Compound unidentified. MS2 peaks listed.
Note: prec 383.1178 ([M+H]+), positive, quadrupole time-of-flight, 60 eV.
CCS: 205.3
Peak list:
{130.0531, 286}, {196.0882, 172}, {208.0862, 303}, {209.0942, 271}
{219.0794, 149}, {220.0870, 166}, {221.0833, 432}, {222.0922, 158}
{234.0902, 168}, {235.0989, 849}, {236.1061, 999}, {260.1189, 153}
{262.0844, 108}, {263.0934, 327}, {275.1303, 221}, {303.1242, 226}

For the [M+H]+ case the neutral comes to 383.1178 - 1.0073 = 382.1105 Da.
152 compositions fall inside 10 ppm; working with C19H18N4O3S (+1.5 ppm; RDBE 13).
Given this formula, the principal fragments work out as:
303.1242 C18H15N4O+, loss of CH4O2S
275.1303 C17H15N4+, loss of C2H4O3S
263.0934 C15H11N4O+, loss of C4H8O2S
235.0989 C14H11N4+, loss of C5H8O3S
220.0870 C14H10N3+, loss of C5H9NO3S
130.0531 C8H6N2+, loss of C11H13N2O3S
Possible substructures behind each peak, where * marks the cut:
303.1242 *c1ccc2ncnc(Nc3ccc(NC(=O)C4CC4)cc3)c2c1
263.0934 *C(=O)Nc1ccc(Nc2ncnc3ccc(*)cc23)cc1
235.0989 *Nc1ccc(Nc2ncnc3ccc(*)cc23)cc1
220.0870 *c1ccc(Nc2ncnc3ccc(*)cc23)cc1
So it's O=C(Nc1ccc(Nc2ncnc3ccc(S(C)(=O)=O)cc23)cc1)C1CC1, which fits C19H18N4O3S.
